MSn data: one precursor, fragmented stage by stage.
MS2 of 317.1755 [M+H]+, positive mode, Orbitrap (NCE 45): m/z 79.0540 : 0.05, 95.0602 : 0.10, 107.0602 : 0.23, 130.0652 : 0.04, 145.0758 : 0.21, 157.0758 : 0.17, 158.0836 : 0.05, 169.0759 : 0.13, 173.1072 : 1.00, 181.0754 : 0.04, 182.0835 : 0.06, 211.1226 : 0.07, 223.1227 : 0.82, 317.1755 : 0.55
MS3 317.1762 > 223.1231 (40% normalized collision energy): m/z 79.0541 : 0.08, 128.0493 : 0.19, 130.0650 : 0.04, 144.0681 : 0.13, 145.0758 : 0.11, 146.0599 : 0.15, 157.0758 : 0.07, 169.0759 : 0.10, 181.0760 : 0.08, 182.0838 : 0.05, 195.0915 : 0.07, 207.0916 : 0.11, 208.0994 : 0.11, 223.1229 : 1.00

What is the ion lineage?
C20H21N4+ -(C5H6N2)-> C15H15N2+
What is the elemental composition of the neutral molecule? C20H20N4. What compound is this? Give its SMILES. c1ccc(N2CC3CCN(c4nccc5ccccc45)C3C2)nc1.
